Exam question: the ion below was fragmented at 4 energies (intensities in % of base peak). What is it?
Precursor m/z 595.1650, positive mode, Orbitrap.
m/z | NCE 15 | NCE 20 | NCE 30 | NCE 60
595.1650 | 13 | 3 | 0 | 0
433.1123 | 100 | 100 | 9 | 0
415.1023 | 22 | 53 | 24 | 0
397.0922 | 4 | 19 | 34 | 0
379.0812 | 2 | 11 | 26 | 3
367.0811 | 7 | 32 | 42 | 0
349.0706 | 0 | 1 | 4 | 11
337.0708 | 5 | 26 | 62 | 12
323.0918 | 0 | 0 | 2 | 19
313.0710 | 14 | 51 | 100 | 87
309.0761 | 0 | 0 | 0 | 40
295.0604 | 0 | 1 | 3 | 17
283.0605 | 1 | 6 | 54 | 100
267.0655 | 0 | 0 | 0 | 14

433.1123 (C21H21O10+) is most intense at low collision energy but is overtaken by 283.0605 (C16H11O5+) at high collision energy.
1. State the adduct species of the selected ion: [M+H]+
2. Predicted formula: C27H30O15
3. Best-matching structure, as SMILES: O=c1cc(-c2ccc(O)cc2)oc2cc(O)c(C3OC(CO)C(O)C(O)C3OC3OC(CO)C(O)C(O)C3O)c(O)c12
4. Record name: Meloside A
